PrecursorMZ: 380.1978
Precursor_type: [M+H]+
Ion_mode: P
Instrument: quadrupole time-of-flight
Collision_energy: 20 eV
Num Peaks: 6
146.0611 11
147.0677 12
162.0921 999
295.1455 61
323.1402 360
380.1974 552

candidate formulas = C17H28F3N3OS (0.0 ppm), C16H31Cl2N5O (-0.1 ppm), C22H25N3O3 (+2.5 ppm), C15H22FN9O2 (+6.5 ppm), C15H30N3O6P (+8.7 ppm); 56 CHNOPSFCl formulas within 10 ppm
formula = C22H25N3O3
fragments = 323.1402 C19H19N2O3+; 295.1455 C18H19N2O2+; 162.0921 C10H12NO+
smiles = CC1COc2ccccc2N1CC(=O)NCc1cccc(C(=O)NC2CC2)c1
